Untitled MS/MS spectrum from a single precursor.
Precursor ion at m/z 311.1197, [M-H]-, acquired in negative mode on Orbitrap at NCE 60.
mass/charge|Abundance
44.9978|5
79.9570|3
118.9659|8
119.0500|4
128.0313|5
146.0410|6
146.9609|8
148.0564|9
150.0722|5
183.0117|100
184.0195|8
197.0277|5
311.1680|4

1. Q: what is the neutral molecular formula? C18H17FN2O2
2. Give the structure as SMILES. O=C(c1ccc(C2CC2)[nH]c1=O)N1CCCc2cc(F)ccc21
